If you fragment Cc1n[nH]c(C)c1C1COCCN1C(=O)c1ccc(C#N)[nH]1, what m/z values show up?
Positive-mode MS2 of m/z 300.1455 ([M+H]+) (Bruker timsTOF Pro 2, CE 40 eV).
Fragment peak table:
ProductMz  norm. int. (%)  Ion
182.1297  100  C9H16N3O+
139.0873  67  C7H11N2O+
123.0927  6  C7H11N2+
121.0768  8  C7H9N2+
119.0249  8  C6H3N2O+
110.0846  4  C6H10N2+
97.0767  39  C5H9N2+
86.0611  20  C4H8NO+
Collision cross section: 177.9
